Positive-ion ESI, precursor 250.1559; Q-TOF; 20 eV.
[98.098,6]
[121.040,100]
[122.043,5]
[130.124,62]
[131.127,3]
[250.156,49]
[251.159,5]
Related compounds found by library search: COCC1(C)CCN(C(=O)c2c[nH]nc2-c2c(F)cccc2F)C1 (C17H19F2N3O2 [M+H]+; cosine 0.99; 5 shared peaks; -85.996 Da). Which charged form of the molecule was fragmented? [M+H]+. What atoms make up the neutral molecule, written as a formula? C13H19N3O2. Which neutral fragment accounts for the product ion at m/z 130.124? C6H4N2O. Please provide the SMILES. COCC1CCCN(C(=O)Nc2cccnc2)C1.
